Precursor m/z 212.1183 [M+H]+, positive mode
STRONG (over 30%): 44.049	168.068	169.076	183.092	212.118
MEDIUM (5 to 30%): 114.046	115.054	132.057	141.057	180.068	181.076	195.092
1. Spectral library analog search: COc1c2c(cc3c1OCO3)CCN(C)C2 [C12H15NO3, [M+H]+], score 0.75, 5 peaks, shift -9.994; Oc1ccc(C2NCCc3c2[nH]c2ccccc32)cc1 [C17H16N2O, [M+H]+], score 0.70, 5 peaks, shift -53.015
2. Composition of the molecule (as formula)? C13H13N3
3. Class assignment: Benzazepines
4. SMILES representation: c1cnc2cc3c(cc2n1)C1CNCC3C1
5. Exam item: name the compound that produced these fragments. Varenicline
6. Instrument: Orbitrap ID-X, MSn scans merged into one pseudo-MS2
7. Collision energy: NCE 20/40/45/60 merged
